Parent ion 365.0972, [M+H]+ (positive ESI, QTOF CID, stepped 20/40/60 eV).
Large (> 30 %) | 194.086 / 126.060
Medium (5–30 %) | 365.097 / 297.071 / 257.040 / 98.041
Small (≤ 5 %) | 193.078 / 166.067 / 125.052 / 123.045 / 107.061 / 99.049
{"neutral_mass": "364.0893", "formula": "C17H17FN2O4S", "precursor_ion": "C17H18FN2O4S+", "fragments": "297.071 C13H14FN2O3S+, 257.040 C10H10FN2O3S+, 125.052 C6H6FN2+", "smiles": "c1(NC(=O)C2CC2)cc(NS(=O)(=O)c2cc(C)ccc2O)ccc1F"}
